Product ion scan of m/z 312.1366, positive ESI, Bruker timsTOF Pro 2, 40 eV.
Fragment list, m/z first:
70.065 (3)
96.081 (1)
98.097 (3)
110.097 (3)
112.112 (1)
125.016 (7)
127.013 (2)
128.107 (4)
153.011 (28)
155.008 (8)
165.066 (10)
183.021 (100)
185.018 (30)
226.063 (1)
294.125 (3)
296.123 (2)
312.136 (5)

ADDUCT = [M+H]+
FORMULA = C16H22ClNO3
SMILES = COC(=O)c1ccc(Cl)c(CN2CCCC(C)(CO)C2)c1
